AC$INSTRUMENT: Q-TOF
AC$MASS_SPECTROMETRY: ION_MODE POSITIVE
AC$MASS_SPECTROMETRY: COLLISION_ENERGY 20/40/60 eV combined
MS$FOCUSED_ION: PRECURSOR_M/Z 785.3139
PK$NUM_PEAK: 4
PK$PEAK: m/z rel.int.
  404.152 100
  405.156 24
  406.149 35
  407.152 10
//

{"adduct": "[2M+Na]+", "formula": "C19H25ClFN3O2"}
